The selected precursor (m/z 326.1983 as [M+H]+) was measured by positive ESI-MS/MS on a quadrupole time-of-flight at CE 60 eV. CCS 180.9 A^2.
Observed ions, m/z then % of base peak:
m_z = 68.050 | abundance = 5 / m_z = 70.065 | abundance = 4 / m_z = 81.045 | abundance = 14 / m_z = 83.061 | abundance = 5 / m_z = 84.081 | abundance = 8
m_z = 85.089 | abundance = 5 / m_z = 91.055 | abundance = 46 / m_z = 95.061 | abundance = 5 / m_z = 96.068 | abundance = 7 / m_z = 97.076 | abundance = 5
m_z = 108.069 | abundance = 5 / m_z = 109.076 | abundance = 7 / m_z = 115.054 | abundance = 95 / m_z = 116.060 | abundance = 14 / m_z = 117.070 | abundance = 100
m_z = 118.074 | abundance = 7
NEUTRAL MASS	325.1903
PRECURSOR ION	C18H24N5O+
FRAGMENTS	117.070 C9H9+; 115.054 C9H7+; 91.055 C7H7+; 84.081 C5H10N+; 81.045 C4H5N2+
DIAGNOSTIC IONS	91.055 = benzyl/tropylium
FORMULA	C18H23N5O
RDBE	10
GROUPS	amide; tertiary amine; benzene ring; pyrrolidine
SMILES	CN(C)C1CN(C(=O)C2Cc3ccccc3C2)CC1n1ccnn1
